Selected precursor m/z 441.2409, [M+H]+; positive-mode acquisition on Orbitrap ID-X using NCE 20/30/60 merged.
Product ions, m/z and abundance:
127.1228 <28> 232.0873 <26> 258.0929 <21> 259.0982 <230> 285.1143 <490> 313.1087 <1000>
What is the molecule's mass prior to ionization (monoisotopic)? 440.2325. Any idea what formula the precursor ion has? C26H29N6O+. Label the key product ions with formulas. 313.1087 C19H13N4O+, 285.1143 C18H13N4+. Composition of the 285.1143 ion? C18H13N4+. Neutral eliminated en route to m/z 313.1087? C7H16N2. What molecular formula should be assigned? C26H28N6O. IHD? 16. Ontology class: Benzopyrazoles / Indazoles. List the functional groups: tertiary amine; benzene ring; indole; piperazine; pyrazole. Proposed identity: nemiralisib. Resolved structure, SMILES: c1c(-c2cccc3[nH]ccc23)cc(-c2ncc(CN3CCN(C(C)C)CC3)o2)c2cn[nH]c12.
